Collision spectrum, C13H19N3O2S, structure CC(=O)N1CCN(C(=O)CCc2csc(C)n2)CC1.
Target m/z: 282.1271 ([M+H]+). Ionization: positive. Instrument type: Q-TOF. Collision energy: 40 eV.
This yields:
[126.038,100] C6H8NS+
[112.022,94] C5H6NS+
[154.033,85] C7H8NOS+
[85.011,14]
[70.995,8]
[156.029,6]
[87.092,4] C4H11N2+
CCS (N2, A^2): 162.3
